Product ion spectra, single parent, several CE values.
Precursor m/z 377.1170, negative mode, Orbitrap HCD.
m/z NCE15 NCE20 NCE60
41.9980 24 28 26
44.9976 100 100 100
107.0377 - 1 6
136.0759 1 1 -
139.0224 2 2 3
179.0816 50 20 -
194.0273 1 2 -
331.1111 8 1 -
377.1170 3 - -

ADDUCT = [M+HCOO]-
FRAGMENTS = 41.9980 CNO-
FORMULA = C17H20N2O3S
SMILES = CCOc1ccc(NC(=O)NCCc2ccc(C(C)=O)s2)cc1
